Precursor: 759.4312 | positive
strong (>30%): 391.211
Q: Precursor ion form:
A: [2M+Na]+
Q: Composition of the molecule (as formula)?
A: C21H28N4O2
Q: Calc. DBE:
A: 10
Q: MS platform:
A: Bruker timsTOF Pro 2
Q: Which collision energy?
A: stepped 20/40/60 eV
Q: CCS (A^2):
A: 269.7
